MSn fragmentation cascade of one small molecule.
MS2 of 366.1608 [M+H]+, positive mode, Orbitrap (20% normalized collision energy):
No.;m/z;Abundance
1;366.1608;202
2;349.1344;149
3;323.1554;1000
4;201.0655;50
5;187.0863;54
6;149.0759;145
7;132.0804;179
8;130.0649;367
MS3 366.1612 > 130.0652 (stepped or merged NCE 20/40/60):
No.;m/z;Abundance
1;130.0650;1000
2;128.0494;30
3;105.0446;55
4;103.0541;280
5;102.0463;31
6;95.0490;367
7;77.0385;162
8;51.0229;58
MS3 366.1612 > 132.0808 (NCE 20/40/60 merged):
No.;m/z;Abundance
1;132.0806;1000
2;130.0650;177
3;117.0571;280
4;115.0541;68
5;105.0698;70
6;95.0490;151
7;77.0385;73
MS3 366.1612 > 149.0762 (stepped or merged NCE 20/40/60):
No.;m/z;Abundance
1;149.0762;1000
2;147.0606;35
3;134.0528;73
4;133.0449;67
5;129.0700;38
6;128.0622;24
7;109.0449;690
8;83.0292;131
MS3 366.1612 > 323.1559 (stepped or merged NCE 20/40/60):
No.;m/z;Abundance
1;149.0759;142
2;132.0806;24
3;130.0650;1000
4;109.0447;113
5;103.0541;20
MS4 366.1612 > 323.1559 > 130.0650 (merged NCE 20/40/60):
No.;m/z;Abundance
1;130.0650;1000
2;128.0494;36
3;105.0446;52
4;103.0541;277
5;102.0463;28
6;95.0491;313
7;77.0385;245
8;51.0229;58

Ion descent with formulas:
C21H21FN3O2+ -(C12H13FN2O2)-> C9H8N+
C21H21FN3O2+ -(C12H11FN2O2)-> C9H10N+
C21H21FN3O2+ -(C11H11N3O2)-> C10H10F+
C21H21FN3O2+ -(CHNO)-> C20H20FN2O+ -(C11H12FNO)-> C9H8N+
- Candidate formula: C21H20FN3O2
- Structure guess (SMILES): NC(=O)c1cn(CC(=O)N2CCCC2c2ccc(F)cc2)c2ccccc12
